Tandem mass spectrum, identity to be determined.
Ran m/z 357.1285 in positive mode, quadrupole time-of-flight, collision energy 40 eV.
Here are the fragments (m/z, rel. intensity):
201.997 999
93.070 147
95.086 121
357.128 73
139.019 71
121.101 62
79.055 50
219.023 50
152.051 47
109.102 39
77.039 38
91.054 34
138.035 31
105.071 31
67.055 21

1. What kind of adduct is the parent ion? [M+H]+
2. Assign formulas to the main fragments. 219.023 C7H8FN2O3S+; 201.997 C7H5FNO3S+; 152.051 C8H7FNO+; 121.101 C9H13+; 109.102 C8H13+; 95.086 C7H11+; 93.070 C7H9+; 79.055 C6H7+
3. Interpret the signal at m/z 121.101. C9H13+
4. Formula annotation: C16H21FN2O4S
5. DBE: 7
6. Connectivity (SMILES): c1(C(=O)N2CCC3(CCOCC3)C2C)ccc(S(N)(=O)=O)c(F)c1
